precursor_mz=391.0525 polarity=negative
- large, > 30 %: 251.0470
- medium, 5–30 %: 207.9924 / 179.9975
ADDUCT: [M-H]-
CANDIDATE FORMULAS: C18H17ClN2O4S (+0.1 ppm), C19H12F4N2OS (-2.2 ppm), C15H24Cl2F2OS2 (-4.1 ppm); 109 CHNOPSFCl formulas within 5 ppm
FORMULA: C18H17ClN2O4S
FRAGMENTS: 207.9924 C10H5ClO3-, 179.9975 C9H5ClO2-
SMILES: CCCCc1cc(=O)oc2cc(OCC(=O)Nc3nccs3)c(Cl)cc12
INSTRUMENT: Orbitrap ID-X
COLLISION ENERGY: 60% (normalized)
